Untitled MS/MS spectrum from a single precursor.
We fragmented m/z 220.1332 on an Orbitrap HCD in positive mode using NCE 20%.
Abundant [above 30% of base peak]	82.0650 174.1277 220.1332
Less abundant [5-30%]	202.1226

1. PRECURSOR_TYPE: [M+H]+
2. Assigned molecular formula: C13H17NO2
3. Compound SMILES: O=C(O)C(c1ccccc1)C1CCNCC1
4. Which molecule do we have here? a-Phenyl-4-piperidineacetic acid
